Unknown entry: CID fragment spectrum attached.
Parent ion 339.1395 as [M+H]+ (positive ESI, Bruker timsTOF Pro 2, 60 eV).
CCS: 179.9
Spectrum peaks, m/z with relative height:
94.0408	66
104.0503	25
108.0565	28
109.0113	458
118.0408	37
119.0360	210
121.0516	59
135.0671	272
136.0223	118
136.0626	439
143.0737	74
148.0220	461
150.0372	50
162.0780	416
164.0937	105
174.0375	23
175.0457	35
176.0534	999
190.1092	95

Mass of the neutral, [M+H]+ basis: 339.1395 - 1.0073 = 338.1322 Da
Entry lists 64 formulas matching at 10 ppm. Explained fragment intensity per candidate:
C14H19FN6OS -0.8 ppm, 100%
C17H18N6S +2.5 ppm, 100%
C13H18N6O5 -4.9 ppm, 75%
Result: C17H18N6S (+2.5 ppm, RDBE 12). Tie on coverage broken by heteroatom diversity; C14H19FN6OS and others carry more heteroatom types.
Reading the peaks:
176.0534 C10H10NS+, loss of C7H9N5
162.0780 C7H8N5+, loss of C10H11NS
148.0220 C8H6NS+, loss of C9H13N5
136.0626 C5H6N5+, loss of C12H13NS; protonated adenine
135.0671 C6H7N4+, loss of C11H12N2S
Record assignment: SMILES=CCn1cnc2c(NC(C)Cc3nc4ccccc4s3)ncnc21; formula=C17H18N6S
